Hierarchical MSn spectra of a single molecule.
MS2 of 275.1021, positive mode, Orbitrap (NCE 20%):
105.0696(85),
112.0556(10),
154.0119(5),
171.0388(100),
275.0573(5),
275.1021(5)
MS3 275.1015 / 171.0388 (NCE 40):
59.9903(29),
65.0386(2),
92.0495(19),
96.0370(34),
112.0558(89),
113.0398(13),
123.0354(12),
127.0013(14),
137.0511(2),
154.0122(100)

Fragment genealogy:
C15H16FN2S+, minus C8H8 gives C7H8FN2S+
ADDUCT: [M+H]+
FORMULA: C15H15FN2S
SMILES: CC(NC(=S)Nc1ccc(F)cc1)c1ccccc1
